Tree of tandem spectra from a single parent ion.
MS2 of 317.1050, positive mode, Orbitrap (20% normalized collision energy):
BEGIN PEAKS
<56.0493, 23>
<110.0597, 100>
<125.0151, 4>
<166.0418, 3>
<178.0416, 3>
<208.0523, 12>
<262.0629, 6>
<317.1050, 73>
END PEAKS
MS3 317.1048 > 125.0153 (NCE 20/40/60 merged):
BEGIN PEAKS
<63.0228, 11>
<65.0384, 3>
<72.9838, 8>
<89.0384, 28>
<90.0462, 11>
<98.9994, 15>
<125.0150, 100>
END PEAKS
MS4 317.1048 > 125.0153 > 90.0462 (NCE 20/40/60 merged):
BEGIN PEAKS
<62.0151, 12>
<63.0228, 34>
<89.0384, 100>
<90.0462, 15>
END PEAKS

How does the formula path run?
C17H18ClN2O2+ -(C10H12N2O2)-> C7H6Cl+ -(Cl)-> C7H6+
Adduct	[M+H]+
Formula	C17H17ClN2O2
Smiles	Cc1cc(OC2CN(C(=O)Cc3ccc(Cl)cc3)C2)ccn1
